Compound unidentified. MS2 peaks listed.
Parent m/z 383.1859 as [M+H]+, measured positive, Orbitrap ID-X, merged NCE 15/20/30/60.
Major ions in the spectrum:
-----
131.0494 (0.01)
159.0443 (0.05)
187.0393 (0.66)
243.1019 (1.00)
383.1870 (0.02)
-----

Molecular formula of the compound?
C23H26O5
Output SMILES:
CC1(C)CC(=O)C2=C(C1)OC1=C(C(=O)CC(C)(C)C1)C2c1ccc(O)cc1O
